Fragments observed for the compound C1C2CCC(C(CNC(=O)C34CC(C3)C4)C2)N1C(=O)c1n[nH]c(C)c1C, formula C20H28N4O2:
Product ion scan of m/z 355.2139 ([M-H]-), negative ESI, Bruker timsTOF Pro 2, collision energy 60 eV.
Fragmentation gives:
95.061 <100%>, 110.060 <50%>, 108.045 <47%>, 261.173 <37%>, 232.145 <16%>, 138.067 <14%>
233.168 <11%>, 123.057 <9%>, 82.067 <7%>, 259.158 <7%>, 257.142 <6%>, 137.107 <6%>
Ion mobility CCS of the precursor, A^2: 191.2
